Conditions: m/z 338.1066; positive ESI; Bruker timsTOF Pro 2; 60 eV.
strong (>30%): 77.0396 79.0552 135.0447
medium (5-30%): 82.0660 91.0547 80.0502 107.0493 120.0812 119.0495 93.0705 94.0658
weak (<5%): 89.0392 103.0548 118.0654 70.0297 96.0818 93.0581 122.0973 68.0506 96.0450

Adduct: [M+H]+
Neutral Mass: 337.0984
Precursor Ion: C16H20NO5S+
Formula: C16H19NO5S
Rdbe: 8
Smiles: Cc1ccc(S(=O)(=O)N2CC3C4CCC(O4)C3C2)cc1C(=O)O
Name: 2-methyl-5-{10-oxa-4-azatricyclo[5.2.1.0,2,6]decane-4-sulfonyl}benzoic acid
